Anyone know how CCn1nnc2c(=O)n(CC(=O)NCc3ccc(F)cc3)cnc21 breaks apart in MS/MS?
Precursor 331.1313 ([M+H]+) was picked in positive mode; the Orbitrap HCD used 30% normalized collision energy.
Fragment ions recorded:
(95.0602, 0.023) (109.0446, 1.000)(C7H6F+) (178.0722, 0.053)(C7H8N5O+) (196.0826, 0.271) (206.0671, 0.348)(C8H8N5O2+) (331.1309, 0.272)(C15H16FN6O2+)
